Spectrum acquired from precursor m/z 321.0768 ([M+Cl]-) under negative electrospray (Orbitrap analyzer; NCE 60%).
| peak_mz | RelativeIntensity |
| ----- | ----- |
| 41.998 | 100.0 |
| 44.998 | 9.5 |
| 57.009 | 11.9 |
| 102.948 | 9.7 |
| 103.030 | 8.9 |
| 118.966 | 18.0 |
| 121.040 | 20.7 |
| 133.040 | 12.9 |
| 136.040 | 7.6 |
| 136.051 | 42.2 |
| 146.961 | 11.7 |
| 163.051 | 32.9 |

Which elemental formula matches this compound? C14H14N4O3
Diagnostic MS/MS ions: 41.998 = cyanate
Predicted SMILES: Cc1ncc(CO)c(C=NNC(=O)c2ccncc2)c1O
Assigned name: Pyridoxal isonicotinoyl hydrazone
